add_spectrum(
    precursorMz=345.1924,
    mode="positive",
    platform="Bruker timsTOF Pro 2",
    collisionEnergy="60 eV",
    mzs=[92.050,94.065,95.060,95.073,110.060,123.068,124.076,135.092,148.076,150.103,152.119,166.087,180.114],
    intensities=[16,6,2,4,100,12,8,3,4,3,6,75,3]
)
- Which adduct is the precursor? [M+H]+
- State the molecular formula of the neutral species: C18H24N4O3
- Inferred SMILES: Cc1ccn(CC(C)(O)C(=O)N2CCC(c3c[nH]cn3)CC2)c(=O)c1
- Common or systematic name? 1-{2-hydroxy-3-[4-(1H-imidazol-4-yl)piperidin-1-yl]-2-methyl-3-oxopropyl}-4-methyl-1,2-dihydropyridin-2-one
